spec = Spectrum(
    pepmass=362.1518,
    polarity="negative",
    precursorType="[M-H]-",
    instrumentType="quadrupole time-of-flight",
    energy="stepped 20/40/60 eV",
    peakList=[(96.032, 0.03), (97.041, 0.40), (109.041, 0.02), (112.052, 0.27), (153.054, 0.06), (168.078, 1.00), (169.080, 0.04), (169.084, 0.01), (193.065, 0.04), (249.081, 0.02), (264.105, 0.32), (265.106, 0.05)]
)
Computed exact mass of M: 363.1583. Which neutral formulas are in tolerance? C9H24F2N7O4P (-1.3 ppm), C21H21N3O3 (+2.2 ppm), C26H21NO (-8.9 ppm); 69 CHNOPSFCl formulas within 10 ppm. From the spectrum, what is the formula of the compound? C21H21N3O3. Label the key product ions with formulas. 264.105 C17H14NO2-; 193.065 C14H9O-; 168.078 C7H10N3O2-; 97.041 C4H5N2O-. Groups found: amide; benzene ring. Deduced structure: Cc1cc(NC(=O)CN(C)C(=O)Cc2ccc(-c3ccccc3)cc2)no1.
